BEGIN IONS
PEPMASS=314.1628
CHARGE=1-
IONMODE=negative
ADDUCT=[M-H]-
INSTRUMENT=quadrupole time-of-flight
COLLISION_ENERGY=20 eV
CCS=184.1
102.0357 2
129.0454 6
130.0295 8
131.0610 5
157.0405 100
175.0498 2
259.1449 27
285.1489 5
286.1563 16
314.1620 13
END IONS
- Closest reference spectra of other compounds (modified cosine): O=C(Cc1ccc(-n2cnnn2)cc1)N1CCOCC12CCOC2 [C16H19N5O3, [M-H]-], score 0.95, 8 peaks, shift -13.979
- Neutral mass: 315.1695
- Which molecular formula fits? C16H21N5O2
- Proposed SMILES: CC1CN(C(=O)Cc2ccc(-n3cnnn3)cc2)CC(C)(C)O1
- Compound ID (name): 2-[4-(1H-1,2,3,4-tetrazol-1-yl)phenyl]-1-(2,2,6-trimethylmorpholin-4-yl)ethan-1-one
